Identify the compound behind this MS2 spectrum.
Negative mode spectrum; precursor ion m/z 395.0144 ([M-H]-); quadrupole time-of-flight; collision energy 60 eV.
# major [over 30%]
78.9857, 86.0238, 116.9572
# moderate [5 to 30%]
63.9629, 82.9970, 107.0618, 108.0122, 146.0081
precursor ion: C13H16ClN2O6S2-
formula: C13H17ClN2O6S2
rdbe: 6
smiles: CS(=O)(=O)N(CC(=O)O)CC1CN(C(=O)c2sccc2Cl)CCO1
